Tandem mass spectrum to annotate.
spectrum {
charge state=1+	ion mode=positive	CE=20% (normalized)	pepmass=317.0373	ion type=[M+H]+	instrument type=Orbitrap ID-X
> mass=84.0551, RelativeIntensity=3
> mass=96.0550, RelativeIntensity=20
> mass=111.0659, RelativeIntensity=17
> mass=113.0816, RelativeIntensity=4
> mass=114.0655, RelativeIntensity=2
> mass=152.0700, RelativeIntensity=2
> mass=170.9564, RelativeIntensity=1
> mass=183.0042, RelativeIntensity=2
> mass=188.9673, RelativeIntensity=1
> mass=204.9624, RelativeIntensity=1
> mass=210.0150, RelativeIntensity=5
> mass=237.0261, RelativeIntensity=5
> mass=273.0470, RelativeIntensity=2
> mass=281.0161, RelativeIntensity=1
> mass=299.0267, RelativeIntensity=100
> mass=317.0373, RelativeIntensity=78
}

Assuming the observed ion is [M+H]+, M is 317.0373 - 1.0073 = 316.0300 Da.
A 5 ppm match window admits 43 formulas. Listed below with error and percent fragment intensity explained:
C10H12N4O4S2 +0.1 ppm, 100%
C9H10FN6O2PS -2.3 ppm, 99%
C10H10ClFN6OS -2.9 ppm, 97%
The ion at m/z 170.9564 discriminates the candidates: C10H12N4O4S2 gives C6H3O2S2+, while C9H10FN6O2PS offers no subformula.
Most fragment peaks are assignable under C10H12N4O4S2, so it is kept (+0.1 ppm, RDBE 7).
Interpreting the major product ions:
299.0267 C10H11N4O3S2+, loss of water (H2O)
113.0816 C4H9N4+, loss of C6H4O4S2
111.0659 C4H7N4+, loss of C6H6O4S2
96.0550 C4H6N3+, loss of C6H7NO4S2
84.0551 C3H6N3+, loss of C7H7NO4S2
Match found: C10H12N4O4S2 / c1(C(=O)O)scc(C)c1S(=O)(=O)NCc1nncn1C
